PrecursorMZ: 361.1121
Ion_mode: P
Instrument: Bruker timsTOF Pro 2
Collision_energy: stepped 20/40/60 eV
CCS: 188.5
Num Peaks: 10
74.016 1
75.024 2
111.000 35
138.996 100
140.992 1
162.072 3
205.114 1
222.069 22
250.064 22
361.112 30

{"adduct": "[M+H]+", "formula": "C19H18ClFN2O2", "smiles": "O=C(Nc1ccc(F)cc1)C1CCN(C(=O)c2ccc(Cl)cc2)CC1"}
